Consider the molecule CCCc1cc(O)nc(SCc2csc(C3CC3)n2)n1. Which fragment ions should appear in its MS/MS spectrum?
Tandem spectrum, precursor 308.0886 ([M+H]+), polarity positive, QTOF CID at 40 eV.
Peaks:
TALL: 70.9950 138.0379 [C7H8NS+]
MEDIUM: 68.0493
SHORT: 140.0342
